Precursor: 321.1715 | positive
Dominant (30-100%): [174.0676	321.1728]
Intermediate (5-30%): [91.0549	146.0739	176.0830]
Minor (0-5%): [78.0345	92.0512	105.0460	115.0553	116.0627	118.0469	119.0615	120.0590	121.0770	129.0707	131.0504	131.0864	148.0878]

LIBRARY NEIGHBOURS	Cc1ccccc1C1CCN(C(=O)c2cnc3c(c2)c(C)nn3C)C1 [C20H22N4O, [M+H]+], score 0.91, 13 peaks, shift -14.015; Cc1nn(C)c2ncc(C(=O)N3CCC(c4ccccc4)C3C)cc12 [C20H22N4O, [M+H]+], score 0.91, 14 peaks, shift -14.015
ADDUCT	[M+H]+
FORMULA	C19H20N4O
NAME	1-{1,3-dimethyl-1H-pyrazolo[3,4-b]pyridine-5-carbonyl}-3-phenylpyrrolidine
SMILES	Cc1nn(C)c2ncc(C(=O)N3CCC(c4ccccc4)C3)cc12
INSTRUMENT	Bruker timsTOF Pro 2
COLLISION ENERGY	stepped 20/40/60 eV
CCS	182.4
